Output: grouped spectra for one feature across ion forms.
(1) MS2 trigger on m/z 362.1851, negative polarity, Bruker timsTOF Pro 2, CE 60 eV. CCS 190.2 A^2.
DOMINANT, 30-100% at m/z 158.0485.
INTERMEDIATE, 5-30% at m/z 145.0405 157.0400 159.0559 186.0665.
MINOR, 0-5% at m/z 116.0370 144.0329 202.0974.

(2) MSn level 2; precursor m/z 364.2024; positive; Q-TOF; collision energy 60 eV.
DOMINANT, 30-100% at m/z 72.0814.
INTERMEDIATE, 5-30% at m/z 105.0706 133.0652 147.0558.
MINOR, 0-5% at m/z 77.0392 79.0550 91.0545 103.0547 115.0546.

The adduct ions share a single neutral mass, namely 363.1924 from 362.1851 as [M-H]-, 363.1951 from 364.2024 as [M+H]+.
formula: C22H25N3O2
fragments: from the [M-H]- precursor, 186.0665 C10H8N3O-, 159.0559 C9H7N2O-, 158.0485 C9H6N2O-, 157.0400 C9H5N2O-, 145.0405 C8H5N2O-
smiles: CCN(CCCc1ccc2c(c1)CCO2)Cc1nc2ccccc2c(=O)[nH]1
name: 2-({[3-(2,3-dihydro-1-benzofuran-5-yl)propyl](ethyl)amino}methyl)-3,4-dihydroquinazolin-4-one
